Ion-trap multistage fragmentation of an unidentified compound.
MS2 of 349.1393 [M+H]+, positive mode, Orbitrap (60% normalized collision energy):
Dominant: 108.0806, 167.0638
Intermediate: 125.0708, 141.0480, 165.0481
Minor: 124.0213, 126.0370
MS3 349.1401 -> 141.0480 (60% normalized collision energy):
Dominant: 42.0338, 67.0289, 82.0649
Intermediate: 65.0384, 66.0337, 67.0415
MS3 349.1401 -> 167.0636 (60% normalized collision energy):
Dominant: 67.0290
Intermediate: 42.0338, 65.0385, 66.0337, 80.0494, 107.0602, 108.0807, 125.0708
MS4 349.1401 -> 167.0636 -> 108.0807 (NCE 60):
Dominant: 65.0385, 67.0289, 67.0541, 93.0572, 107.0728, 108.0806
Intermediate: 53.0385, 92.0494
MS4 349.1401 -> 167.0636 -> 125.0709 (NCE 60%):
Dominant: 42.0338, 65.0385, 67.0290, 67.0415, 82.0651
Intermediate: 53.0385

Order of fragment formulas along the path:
C18H25N2OS2+ -(C12H16OS)-> C6H9N2S+
C18H25N2OS2+ -(C10H14OS)-> C8H11N2S+ -(CHNS)-> C7H10N+
Formula: C18H24N2OS2
Smiles: Cc1cc(C)nc(SCC[S+]([O-])c2ccc(C(C)(C)C)cc2)n1
